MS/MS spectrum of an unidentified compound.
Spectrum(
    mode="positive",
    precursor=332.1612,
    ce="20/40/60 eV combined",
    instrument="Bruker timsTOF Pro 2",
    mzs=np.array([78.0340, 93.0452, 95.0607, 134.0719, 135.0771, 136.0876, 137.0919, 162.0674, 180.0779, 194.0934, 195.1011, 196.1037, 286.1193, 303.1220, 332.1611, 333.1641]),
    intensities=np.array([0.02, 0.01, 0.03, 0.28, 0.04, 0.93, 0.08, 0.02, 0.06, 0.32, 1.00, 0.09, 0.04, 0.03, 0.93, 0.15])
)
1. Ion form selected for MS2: [M+H]+
2. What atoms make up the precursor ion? C17H22N3O4+
3. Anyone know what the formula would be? C17H21N3O4
4. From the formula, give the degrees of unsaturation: 9
5. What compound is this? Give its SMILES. CCOc1ccccc1OCc1nnc2n1CCC(C(=O)OC)C2
